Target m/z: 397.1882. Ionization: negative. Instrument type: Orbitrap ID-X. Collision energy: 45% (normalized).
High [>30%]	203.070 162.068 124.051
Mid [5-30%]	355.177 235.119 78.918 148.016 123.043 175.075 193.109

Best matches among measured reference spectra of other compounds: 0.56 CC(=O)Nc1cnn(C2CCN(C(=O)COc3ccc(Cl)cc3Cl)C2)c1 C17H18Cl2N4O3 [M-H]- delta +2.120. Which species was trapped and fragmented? [M-H]-. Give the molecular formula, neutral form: C21H26N4O4. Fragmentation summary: 355.177 C19H23N4O3-, 235.119 C11H15N4O2-, 193.109 C9H13N4O-, 162.068 C8H8N3O-, 123.043 C5H5N3O-. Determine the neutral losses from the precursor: C2H2O (ketene) to 355.177. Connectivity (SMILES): CC(=O)Nc1cnn(C2CCN(C(=O)COc3cccc4c3OC(C)(C)C4)C2)c1.
